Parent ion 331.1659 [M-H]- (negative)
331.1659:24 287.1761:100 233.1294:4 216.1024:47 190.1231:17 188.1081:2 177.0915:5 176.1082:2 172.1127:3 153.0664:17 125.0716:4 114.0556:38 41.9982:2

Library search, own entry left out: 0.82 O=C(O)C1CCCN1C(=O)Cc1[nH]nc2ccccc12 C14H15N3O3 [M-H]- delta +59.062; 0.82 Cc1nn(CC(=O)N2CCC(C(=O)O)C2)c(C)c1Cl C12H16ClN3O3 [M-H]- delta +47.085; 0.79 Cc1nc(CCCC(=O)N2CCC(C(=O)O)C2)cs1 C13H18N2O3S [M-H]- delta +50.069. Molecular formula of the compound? C18H24N2O4. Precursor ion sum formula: C18H23N2O4-. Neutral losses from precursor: CO2 (carbon dioxide) to 287.1761. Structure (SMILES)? CC(C)(C)c1ccc(C(=O)NCC(=O)NC(C(=O)O)C2CC2)cc1. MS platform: Orbitrap ID-X. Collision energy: 30% (normalized).
